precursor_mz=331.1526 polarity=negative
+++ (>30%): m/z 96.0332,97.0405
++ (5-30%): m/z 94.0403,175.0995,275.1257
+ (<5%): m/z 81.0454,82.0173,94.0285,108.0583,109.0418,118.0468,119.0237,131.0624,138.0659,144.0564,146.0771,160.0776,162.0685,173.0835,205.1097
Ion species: [M-H]-. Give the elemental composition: C15H20N6O3. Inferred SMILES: Cc1cc(NC(=O)CN2CCOC(CNc3cccnn3)C2)no1. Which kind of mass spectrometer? Bruker timsTOF Pro 2. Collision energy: 40 eV. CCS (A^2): 179.6.
